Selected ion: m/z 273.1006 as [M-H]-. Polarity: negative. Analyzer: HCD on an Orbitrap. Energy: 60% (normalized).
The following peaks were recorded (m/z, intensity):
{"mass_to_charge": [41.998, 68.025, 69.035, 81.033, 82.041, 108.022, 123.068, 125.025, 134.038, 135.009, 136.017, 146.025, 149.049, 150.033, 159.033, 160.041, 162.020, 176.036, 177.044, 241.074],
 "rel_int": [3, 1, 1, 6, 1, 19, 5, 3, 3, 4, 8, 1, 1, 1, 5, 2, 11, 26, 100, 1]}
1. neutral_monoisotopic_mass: 274.1066
2. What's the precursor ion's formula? C13H13N4O3-
3. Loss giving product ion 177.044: C4H6N3
4. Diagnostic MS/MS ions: 41.998 = cyanate
5. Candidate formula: C13H14N4O3
6. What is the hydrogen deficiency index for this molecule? 9
7. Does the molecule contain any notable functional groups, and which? amide, phenol, methoxy, benzene ring
8. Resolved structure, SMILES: COc1ccc(O)c(C(=O)N2CCn3cnnc3C2)c1
